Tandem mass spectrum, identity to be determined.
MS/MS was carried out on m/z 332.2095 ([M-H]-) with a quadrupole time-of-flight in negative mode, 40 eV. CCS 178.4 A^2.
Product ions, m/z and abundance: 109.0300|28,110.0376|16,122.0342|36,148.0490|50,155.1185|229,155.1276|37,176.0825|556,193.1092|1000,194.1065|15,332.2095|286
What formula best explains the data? C17H27N5O2
SMILES: CC1CCN(CC(=O)NC2CCCN(c3ncc[nH]c3=O)C2)CC1
